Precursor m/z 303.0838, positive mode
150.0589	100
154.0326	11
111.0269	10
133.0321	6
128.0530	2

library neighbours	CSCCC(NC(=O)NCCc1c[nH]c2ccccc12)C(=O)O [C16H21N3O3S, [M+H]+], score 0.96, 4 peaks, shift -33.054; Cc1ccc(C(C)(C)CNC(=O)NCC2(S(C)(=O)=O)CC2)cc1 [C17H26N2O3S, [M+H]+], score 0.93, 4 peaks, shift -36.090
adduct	[M+H]+
candidate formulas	C12H18N2O3S2 (+2.1 ppm), C14H17Cl2FN2 (+4.1 ppm), C11H13F2N4O2P (+7.0 ppm), C12H11ClN8 (-9.9 ppm); 57 CHNOPSFCl formulas within 10 ppm
formula	C12H18N2O3S2
smiles	O=C(NCCc1cccs1)NC1CCCS(=O)(=O)C1
instrument	Bruker timsTOF Pro 2
collision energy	20 eV
ccs	167.6
